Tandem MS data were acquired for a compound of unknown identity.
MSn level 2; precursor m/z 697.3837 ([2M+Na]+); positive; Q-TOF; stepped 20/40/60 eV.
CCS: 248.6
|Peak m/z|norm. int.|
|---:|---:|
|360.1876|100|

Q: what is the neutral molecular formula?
C15H26F3N3O2
Candidate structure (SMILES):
N1(C(=O)NCC(C)C)CCCC(C(=O)N(C)CCC(F)(F)F)C1
